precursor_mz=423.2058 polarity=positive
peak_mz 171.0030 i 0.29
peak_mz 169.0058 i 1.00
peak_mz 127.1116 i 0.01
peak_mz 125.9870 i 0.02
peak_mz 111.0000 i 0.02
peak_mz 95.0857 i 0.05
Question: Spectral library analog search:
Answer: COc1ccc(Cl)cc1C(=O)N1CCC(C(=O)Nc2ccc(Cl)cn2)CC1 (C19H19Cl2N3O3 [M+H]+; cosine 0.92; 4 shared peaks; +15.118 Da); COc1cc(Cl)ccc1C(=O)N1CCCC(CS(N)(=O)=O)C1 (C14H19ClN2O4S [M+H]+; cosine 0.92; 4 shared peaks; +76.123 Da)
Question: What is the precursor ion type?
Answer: [M+H]+
Question: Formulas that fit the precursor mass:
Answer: C21H36Cl2O4 (-1.3 ppm), C21H23FN8O (+1.5 ppm), C22H31ClN2O4 (+3.1 ppm), C21H26N8S (-3.8 ppm); 122 CHNOPSFCl formulas within 10 ppm
Question: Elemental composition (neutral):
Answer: C22H31ClN2O4
Question: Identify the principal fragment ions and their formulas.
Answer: 169.0058 C8H6ClO2+; 95.0857 C7H11+
Question: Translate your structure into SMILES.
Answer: O=C(c1cc(Cl)ccc1OC)N1CCC(C(=O)NC2C(C)C(OC)C2(C)C)CC1
Question: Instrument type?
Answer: Bruker timsTOF Pro 2
Question: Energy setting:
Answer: 40 eV
Question: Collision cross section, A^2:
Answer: 206.8
